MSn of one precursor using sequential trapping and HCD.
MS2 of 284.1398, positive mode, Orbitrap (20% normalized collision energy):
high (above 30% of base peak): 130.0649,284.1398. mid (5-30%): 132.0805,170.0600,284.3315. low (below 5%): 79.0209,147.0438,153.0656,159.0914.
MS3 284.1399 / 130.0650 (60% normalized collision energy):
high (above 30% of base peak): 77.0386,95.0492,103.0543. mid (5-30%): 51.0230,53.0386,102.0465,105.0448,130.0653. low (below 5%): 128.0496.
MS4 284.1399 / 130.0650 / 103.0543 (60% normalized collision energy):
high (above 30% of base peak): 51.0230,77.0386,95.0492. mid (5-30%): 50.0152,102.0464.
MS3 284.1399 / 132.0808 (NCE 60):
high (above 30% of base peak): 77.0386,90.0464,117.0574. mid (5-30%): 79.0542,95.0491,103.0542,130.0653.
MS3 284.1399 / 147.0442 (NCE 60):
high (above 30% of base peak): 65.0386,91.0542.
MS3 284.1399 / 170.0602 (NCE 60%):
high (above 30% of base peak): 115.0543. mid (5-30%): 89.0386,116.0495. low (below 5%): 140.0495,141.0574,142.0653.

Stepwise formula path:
C16H18N3O2+, minus C7H10N2O2 gives C9H8N+, minus CHN gives C8H7+
C16H18N3O2+, minus C7H8N2O2 gives C9H10N+
C16H18N3O2+, minus C5H10N2O gives C11H8NO+
Which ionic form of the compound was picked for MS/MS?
[M+H]+
Proposed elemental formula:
C16H17N3O2
Compound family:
Carboxylic acids and derivatives / Amino acids, peptides, and analogues
2D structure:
O=C1NC(Cc2c[nH]c3ccccc23)C(=O)N2CCCC12
Typical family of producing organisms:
Trichocomaceae
